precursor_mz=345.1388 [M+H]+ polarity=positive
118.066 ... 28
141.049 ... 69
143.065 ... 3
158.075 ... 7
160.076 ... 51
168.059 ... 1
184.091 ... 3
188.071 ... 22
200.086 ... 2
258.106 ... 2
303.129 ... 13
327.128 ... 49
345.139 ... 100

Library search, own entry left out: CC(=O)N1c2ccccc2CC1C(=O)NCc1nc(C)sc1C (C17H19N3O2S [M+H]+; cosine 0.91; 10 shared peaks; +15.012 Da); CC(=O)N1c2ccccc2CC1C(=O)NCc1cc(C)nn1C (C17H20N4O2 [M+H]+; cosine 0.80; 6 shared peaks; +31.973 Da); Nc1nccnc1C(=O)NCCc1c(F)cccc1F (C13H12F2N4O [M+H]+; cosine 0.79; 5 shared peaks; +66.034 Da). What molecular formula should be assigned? C17H20N4O2S. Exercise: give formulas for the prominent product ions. 327.128 C17H19N4OS+; 188.071 C11H10NO2+; 160.076 C10H10NO+; 141.049 C6H9N2S+; 118.066 C8H8N+. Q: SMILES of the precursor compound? CC(=O)N1c2ccccc2CC1C(=O)NCc1csc(N(C)C)n1. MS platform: Bruker timsTOF Pro 2. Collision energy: 20 eV. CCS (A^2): 179.0.
